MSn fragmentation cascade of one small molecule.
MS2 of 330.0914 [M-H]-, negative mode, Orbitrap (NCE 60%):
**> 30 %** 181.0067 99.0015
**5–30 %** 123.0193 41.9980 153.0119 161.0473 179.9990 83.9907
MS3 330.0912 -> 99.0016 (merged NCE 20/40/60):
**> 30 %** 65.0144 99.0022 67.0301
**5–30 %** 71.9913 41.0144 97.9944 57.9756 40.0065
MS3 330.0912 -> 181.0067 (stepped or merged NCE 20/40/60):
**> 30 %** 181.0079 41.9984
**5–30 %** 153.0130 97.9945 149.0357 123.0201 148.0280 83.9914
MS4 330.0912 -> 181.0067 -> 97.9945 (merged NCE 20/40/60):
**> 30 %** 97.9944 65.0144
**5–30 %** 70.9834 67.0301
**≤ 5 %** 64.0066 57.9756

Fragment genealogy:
C16H16N3O3S- -(C13H13NO3)-> C3H3N2S-
C16H16N3O3S- -(C9H11NO)-> C7H5N2O2S- -(C4H3O2)-> C3H2N2S-
Identify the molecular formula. C16H17N3O3S
SMILES: N1(c2ccc(OCC)cc2)CC(C(=O)Nc2nccs2)CC1=O
